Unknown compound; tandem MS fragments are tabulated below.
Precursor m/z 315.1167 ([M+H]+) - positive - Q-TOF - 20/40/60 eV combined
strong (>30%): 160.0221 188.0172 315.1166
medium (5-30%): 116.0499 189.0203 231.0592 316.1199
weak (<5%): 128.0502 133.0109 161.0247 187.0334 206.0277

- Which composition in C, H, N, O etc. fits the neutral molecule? C17H18N2O2S
- 2D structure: O=C(c1csc(-c2ccccc2)n1)N1CCOC2CCCC21
